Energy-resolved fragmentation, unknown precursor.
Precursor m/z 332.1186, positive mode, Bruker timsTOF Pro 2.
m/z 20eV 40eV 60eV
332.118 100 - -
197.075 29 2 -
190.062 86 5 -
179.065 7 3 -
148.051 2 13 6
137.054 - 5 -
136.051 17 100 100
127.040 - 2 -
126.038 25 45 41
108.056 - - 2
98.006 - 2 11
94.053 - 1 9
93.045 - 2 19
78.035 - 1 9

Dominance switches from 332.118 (C15H18N5O2S+) to 136.051 (C6H6N3O+) across the collision energy range.
Question: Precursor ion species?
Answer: [M+H]+
Question: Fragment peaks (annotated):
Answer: 197.075 C9H13N2OS+, 190.062 C9H8N3O2+, 148.051 C7H6N3O+, 136.051 C6H6N3O+, 126.038 C6H8NS+, 98.006 C4H4NS+
Question: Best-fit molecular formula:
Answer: C15H17N5O2S
Question: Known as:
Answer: 3-{3-oxo-2H,3H-[1,2,4]triazolo[4,3-a]pyridin-2-yl}-N-[3-(1,3-thiazol-2-yl)propyl]propanamide
Question: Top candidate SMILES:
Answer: O=C(CCn1nc2ccccn2c1=O)NCCCc1nccs1
